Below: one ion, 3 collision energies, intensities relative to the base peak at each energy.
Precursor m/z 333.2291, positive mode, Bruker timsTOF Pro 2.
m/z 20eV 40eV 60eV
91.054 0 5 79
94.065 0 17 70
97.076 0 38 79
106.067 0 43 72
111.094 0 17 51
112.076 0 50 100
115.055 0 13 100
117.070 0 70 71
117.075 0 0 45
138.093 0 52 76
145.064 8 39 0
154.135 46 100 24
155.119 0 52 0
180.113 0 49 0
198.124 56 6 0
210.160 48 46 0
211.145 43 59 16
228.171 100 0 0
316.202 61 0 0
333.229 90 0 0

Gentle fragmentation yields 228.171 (C11H22N3O2+) as the main ion, while stronger fragmentation makes 112.076 (C6H10NO+) the main ion.
What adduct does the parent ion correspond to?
[M+H]+
Annotated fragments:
316.202 C18H26N3O2+, 228.171 C11H22N3O2+, 211.145 C11H19N2O2+, 210.160 C11H20N3O+, 198.124 C9H16N3O2+, 180.113 C9H14N3O+, 155.119 C8H15N2O+, 154.135 C8H16N3+
Formula:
C18H28N4O2
Structure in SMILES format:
CC(C(=O)N1CCCC(C(=O)NCCN)C1)C(N)c1ccccc1
Q: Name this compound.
1-(3-amino-2-methyl-3-phenylpropanoyl)-N-(2-aminoethyl)piperidine-3-carboxamide
